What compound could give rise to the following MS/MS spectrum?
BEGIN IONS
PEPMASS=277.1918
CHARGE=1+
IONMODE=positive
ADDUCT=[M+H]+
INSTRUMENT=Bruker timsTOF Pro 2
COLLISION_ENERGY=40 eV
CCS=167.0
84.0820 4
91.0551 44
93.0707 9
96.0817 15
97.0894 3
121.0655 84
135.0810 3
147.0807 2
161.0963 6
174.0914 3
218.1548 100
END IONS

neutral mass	276.1838
precursor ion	C16H25N2O2+
fragments	218.1548 C14H20NO+; 161.0963 C11H13O+; 121.0655 C8H9O+; 96.0817 C6H10N+; 93.0707 C7H9+; 91.0551 C7H7+; 84.0820 C5H10N+
diagnostic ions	91.0551 = benzyl/tropylium, 84.0820 = tetrahydropyridinium (piperidine type)
formula	C16H24N2O2
rdbe	6
groups	amide, methoxy, tertiary amine, benzene ring, piperidine
smiles	COc1ccccc1CC1CCCN(CCC(N)=O)C1
name	3-{3-[(2-methoxyphenyl)methyl]piperidin-1-yl}propanamide
